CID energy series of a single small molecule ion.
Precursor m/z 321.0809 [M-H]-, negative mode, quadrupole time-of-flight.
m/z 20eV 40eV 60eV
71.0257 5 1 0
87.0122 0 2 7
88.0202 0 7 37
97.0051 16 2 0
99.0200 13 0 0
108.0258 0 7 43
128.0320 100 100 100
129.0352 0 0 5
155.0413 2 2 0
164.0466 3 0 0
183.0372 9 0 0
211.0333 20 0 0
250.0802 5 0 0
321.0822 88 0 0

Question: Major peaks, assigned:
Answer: 211.0333 C9H5F2N2O2-, 128.0320 C6H4F2N-, 108.0258 C6H3FN-, 99.0200 C3H3N2O2-
Question: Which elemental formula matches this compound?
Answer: C14H12F2N4O3
Question: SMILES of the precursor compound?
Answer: O=C(NCc1nc(C2CC2)no1)C(=O)Nc1cc(F)cc(F)c1
